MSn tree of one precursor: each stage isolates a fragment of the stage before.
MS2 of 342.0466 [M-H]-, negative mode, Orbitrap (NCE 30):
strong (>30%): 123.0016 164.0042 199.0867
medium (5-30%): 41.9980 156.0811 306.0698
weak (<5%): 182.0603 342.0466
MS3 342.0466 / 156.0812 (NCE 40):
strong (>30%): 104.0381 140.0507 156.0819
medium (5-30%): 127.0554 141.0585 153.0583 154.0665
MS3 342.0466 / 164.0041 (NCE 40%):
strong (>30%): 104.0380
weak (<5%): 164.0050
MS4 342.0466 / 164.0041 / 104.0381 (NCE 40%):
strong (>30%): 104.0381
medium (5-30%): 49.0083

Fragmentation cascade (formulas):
C17H13ClN3OS-, minus C6H3ClN2OS gives C11H10N-
- Deduce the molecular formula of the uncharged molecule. C17H14ClN3OS
- SMILES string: O=C(CNc1cccc2ccccc12)NN=Cc1ccc(Cl)s1
